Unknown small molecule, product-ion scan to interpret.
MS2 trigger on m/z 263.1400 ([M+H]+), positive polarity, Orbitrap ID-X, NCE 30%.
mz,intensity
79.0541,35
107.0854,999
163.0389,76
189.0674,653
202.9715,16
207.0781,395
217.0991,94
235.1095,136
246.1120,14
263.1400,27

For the [M+H]+ case the neutral comes to 263.1400 - 1.0073 = 262.1327 Da.
Q: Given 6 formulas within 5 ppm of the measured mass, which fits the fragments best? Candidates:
C11H19FN2O4 -0.6 ppm, 70%
C12H23O4P -2.6 ppm, 96%
C13H23ClO3 -3.2 ppm, 53%
C14H18N2O3 +3.7 ppm, 46%
C12H20F2N2S +4.6 ppm, 46%
With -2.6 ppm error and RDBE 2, C12H23O4P fits the fragments better than the alternatives.
Subformula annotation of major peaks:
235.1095 C10H20O4P+, loss of ethylene (C2H4)
217.0991 C10H18O3P+, loss of ethanol (C2H6O)
207.0781 C8H16O4P+, loss of C4H8
189.0674 C8H14O3P+, loss of C4H10O
107.0854 C8H11+, loss of C4H13O4P
79.0541 C6H7+, loss of C6H17O4P
Pretty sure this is CCOP(=O)(CC(=O)C1CCCCC1)OCC - formula checks out as C12H23O4P.
